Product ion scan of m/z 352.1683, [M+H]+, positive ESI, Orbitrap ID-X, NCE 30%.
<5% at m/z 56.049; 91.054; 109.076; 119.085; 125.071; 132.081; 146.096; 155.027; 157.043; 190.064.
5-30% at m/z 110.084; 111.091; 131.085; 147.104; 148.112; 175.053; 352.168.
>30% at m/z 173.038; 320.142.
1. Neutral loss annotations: CH4O (methanol) to 320.142
2. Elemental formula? C17H25N3O3S
3. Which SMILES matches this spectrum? CCC(CNS(=O)(=O)c1c(C)nn(C)c1C)(OC)c1ccccc1
4. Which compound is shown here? N-(2-methoxy-2-phenylbutyl)-1,3,5-trimethyl-1H-pyrazole-4-sulfonamide
